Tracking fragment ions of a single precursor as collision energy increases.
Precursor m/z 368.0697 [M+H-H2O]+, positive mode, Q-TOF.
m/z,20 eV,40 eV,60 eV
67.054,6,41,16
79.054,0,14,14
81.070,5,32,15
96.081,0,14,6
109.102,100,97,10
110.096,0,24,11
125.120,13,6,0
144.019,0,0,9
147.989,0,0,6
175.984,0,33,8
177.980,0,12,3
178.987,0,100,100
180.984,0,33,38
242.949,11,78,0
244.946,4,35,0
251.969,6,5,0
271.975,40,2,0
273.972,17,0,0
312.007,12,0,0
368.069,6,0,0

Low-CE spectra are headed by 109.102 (C8H13+); high-CE spectra are headed by 178.987 (C7H3ClF3+).
- Fragment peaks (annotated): 312.007 C11H10ClF3NO2S+, 271.975 C8H6ClF3NO2S+, 242.949 C7H3ClF3O2S+, 178.987 C7H3ClF3+, 125.120 C8H15N+, 110.096 C7H12N+, 109.102 C8H13+, 96.081 C6H10N+
- Molecular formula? C15H19ClF3NO3S
- What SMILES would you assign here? CC(C)C(O)C1(CNS(=O)(=O)c2ccc(Cl)cc2C(F)(F)F)CC1
